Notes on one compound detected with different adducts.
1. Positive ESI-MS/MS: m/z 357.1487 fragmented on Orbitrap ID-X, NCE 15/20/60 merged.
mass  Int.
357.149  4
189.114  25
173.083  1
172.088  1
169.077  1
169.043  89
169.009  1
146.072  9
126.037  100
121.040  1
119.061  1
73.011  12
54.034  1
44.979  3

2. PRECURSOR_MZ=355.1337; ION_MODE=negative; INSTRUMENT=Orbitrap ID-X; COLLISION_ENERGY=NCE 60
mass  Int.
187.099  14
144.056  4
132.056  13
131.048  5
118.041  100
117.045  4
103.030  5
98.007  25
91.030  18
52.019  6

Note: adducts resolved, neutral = 356.1414 from 357.1487 as [M+H]+, 356.1410 from 355.1337 as [M-H]-.
1. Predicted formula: C17H20N6OS
2. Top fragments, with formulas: from the [M-H]- precursor, 187.099 C10H11N4-; 132.056 C7H6N3-; 118.041 C6H4N3-; 98.007 C4H4NS-; 91.030 C5H3N2-
3. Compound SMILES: Cc1csc(C(C)NC(=O)N2CCN(c3ccc(C#N)cn3)CC2)n1
4. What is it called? 4-(5-cyanopyridin-2-yl)-N-[1-(4-methyl-1,3-thiazol-2-yl)ethyl]piperazine-1-carboxamide
